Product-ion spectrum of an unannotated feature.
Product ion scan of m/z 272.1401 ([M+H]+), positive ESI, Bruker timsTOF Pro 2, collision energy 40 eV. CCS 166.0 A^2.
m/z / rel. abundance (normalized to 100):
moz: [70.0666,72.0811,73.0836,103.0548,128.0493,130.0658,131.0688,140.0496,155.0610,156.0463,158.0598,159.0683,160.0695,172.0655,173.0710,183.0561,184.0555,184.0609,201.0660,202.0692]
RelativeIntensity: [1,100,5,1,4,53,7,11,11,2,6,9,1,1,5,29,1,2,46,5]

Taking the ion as [M+H]+, the neutral mass is 272.1401 - 1.0073 = 271.1328 Da.
At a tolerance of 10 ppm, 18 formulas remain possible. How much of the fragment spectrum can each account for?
C15H17N3O2 +2.8 ppm, 95%
C7H21N5O4S +5.2 ppm, 73%
C10H18ClN7 +5.9 ppm, 63%
C10H17F4N3O +7.6 ppm, 61%
C8H14FN9O +8.4 ppm, 95%
Tie-break: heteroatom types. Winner C15H17N3O2 (+2.8 ppm, RDBE 9); runner-up C8H14FN9O needs more element kinds.
Diagnostic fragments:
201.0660 C11H9N2O2+, loss of C4H9N
183.0561 C11H7N2O+, loss of C4H11NO
159.0683 C10H9NO+, loss of C5H9N2O
155.0610 C10H7N2+, loss of C5H11NO2
140.0496 C10H6N+, loss of C5H12N2O2
130.0658 C9H8N+, loss of C6H10N2O2
72.0811 C4H10N+, loss of C11H8N2O2
Fragment-to-structure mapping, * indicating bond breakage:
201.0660 *C(=O)NCc1cc(=O)[nH]c2ccccc12
159.0683 *Cc1cc(=O)[nH]c2ccccc12
72.0811 *N(C)C1CC1
Conclusion: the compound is CN(C(=O)NCc1cc(=O)[nH]c2ccccc12)C1CC1, formula C15H17N3O2.
